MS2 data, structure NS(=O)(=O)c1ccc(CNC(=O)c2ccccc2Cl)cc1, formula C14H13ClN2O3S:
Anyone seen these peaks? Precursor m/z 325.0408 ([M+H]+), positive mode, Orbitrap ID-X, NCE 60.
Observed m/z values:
m/z 138.9941; 100.0 | 106.0647; 85.8 | 107.0487; 22.9 | 89.0382; 10.2 | 63.9848; 4.4 | 79.0538; 2.7.
